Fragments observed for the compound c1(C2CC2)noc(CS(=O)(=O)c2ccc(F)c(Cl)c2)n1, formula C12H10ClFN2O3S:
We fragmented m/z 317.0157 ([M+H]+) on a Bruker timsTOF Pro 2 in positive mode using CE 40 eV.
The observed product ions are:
128.9905 [1.000] [C6H3ClF+]
156.9964 [0.402]
192.9523 [0.135] [C6H3ClFO2S+]
83.0607 [0.075] [C4H7N2+]
124.0632 [0.051] [C6H8N2O+]
108.9840 [0.048] [C6H2Cl+]
147.0010 [0.038]
Collision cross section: 168.8
